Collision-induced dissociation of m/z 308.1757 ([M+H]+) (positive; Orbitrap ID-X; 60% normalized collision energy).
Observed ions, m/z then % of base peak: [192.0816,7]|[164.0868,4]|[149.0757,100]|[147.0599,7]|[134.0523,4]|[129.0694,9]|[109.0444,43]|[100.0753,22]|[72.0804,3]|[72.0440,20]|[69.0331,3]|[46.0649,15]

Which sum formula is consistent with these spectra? C16H22FN3O2. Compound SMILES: CN(C)C(=O)CCNC(=O)N1CCCC1c1cccc(F)c1.
